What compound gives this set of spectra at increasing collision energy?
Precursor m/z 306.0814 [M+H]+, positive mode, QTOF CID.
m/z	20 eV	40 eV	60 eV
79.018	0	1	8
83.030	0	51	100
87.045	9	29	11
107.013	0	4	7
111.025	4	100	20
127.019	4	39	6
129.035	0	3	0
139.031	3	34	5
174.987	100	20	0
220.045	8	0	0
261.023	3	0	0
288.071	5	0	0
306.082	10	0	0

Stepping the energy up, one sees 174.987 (C6H4FO3S+) lose its lead to 83.030 (C5H4F+).
Determine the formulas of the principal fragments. 174.987 C6H4FO3S+; 111.025 C6H4FO+; 87.045 C4H7O2+; 83.030 C5H4F+
Based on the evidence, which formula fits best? C12H16FNO5S
Canonical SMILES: CN(C)S(=O)(=O)c1ccc(OCCCC(=O)O)c(F)c1
